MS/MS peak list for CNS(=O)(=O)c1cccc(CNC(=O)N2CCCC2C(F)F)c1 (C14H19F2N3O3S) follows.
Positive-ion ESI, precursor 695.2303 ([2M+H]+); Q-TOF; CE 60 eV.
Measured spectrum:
{102.0726(34) = C5H9FN+; 120.0623(24) = C5H8F2N+; 122.0781(999) = C5H10F2N+; 134.0607(53); 148.0575(298) = C6H8F2NO+; 184.0427(85) = C8H10NO2S+}
Ion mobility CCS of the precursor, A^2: 235.6
